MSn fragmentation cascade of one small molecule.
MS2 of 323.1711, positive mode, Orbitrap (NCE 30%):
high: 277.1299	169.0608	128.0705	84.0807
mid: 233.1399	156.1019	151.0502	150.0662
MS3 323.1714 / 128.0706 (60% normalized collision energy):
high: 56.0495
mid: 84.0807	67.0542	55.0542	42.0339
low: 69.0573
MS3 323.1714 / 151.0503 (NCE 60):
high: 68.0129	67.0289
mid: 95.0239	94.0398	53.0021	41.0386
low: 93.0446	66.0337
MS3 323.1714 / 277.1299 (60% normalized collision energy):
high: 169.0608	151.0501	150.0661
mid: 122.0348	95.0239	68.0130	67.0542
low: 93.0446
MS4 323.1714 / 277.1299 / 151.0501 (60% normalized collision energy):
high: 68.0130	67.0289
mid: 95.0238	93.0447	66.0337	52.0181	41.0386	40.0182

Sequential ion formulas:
C15H23N4O4+, minus C9H13N3O2 gives C6H10NO2+
C15H23N4O4+, minus C8H16N2O2 gives C7H7N2O2+
C15H23N4O4+, minus C2H6O gives C13H17N4O3+, minus C6H10N2O gives C7H7N2O2+
Q: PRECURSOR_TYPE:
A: [M+H]+
Q: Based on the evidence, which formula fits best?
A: C15H22N4O4
Q: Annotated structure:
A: CCOC(=O)N1CCC(NC(=O)c2cc3n(n2)CCCO3)CC1
